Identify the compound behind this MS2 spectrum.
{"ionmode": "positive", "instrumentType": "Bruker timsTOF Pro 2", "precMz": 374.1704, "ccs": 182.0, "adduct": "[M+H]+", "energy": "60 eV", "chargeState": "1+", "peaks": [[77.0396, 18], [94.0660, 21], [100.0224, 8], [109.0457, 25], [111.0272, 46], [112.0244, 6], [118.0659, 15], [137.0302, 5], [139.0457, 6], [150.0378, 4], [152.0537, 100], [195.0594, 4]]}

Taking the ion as [M+H]+, the neutral mass is 374.1704 - 1.0073 = 373.1631 Da.
Mass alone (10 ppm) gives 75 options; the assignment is C20H24FN3OS, error +1.9 ppm, RDBE 10.
Main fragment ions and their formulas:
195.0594 C9H11N2OS+, loss of C11H14FN
109.0457 C7H6F+, loss of C13H19N3OS; fluorobenzyl
These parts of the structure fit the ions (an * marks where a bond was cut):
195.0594 *C(=O)N1CCCC1c1csc(C)n1
Solution: N-{[1-(4-fluorophenyl)cyclobutyl]methyl}-2-(2-methyl-1,3-thiazol-4-yl)pyrrolidine-1-carboxamide (C20H24FN3OS), SMILES n1c(C2CCCN2C(=O)NCC2(c3ccc(F)cc3)CCC2)csc1C.
